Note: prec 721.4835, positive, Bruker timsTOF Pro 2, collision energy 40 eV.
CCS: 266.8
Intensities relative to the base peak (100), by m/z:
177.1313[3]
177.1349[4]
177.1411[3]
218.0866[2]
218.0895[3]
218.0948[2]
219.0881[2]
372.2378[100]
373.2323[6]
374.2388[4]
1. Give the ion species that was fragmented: [2M+Na]+
2. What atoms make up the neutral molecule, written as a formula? C18H31N5O2
3. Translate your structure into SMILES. CC(C)c1noc(CCCNC(=O)N2CCCC3CN(C)CCC32)n1
